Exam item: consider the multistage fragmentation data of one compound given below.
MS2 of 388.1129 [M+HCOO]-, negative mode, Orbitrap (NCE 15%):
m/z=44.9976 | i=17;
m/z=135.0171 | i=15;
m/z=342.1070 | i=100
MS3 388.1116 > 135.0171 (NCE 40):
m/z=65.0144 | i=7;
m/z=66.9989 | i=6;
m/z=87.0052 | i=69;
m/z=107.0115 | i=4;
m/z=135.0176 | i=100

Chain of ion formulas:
C16H17F3N3O5- -(C12H15NO5)-> C4H2F3N2-
- MolecularFormula: C15H16F3N3O3
- Structure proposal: COc1cc(OC)cc(C(=O)NCCn2ccc(C(F)(F)F)n2)c1
